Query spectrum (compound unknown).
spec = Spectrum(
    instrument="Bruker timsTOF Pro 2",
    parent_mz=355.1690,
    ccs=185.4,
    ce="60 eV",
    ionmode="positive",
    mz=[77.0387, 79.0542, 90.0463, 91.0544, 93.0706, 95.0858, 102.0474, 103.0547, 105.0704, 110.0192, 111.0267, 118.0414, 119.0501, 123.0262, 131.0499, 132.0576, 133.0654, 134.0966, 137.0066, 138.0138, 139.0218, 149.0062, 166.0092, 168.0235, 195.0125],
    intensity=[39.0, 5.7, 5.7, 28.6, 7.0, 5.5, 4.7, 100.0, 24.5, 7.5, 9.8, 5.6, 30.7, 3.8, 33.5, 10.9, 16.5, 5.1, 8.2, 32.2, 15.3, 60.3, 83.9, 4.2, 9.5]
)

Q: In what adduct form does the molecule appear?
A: [M+H]+
Q: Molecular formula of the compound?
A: C17H26N2O4S
Q: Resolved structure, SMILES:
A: C1(N(C)C(=O)c2cc(C)c(C)c(S(=O)(=O)N(C)C)c2)CCCC1O
